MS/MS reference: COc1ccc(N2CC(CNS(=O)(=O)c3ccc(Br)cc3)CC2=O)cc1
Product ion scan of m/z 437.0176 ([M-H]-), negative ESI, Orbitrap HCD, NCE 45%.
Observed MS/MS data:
peaks = {64.9696: 2, 78.9183: 11, 120.0448: 10, 169.9602: 5, 218.9110: 21, 233.9218: 100, 437.0166: 5}
